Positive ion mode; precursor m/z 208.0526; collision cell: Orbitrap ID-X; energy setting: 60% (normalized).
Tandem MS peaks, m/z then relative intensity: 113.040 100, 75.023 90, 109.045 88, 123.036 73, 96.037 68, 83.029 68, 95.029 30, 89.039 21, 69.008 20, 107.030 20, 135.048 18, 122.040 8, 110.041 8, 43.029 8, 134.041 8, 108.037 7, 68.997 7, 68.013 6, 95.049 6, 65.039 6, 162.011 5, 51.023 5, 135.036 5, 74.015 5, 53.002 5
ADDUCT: [M+H]+
PRECURSOR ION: C9H7FN3O2+
FORMULA: C9H6FN3O2
RDBE: 8
GROUPS: carboxylic acid; benzene ring; aryl fluoride
SMILES: c1(F)cccc(-n2nncc2C(=O)O)c1
